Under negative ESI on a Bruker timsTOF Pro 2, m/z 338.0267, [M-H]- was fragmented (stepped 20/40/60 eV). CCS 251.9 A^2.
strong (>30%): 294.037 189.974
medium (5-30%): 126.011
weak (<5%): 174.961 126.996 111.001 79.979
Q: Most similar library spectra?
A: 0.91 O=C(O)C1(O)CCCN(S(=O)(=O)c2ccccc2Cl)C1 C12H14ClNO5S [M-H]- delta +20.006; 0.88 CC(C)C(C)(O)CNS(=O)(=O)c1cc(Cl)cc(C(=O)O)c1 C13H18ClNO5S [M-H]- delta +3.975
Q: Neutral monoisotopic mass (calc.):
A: 339.0332
Q: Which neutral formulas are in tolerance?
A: C14H12ClFN3O2P (0.0 ppm), C15H14ClNO4S (+2.3 ppm), C14H3F2N7O2 (+6.9 ppm), C11H16Cl2N3O3P (+9.9 ppm); 105 CHNOPSFCl formulas within 10 ppm
Q: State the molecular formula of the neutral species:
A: C15H14ClNO4S
Q: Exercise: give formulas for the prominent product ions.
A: 294.037 C14H13ClNO2S-, 189.974 C6H5ClNO2S-
Q: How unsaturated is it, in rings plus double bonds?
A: 9
Q: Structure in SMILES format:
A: O=C(O)Cc1ccccc1CNS(=O)(=O)c1ccc(Cl)cc1
Q: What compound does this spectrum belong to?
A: 2-{2-[(4-chlorobenzenesulfonamido)methyl]phenyl}acetic acid
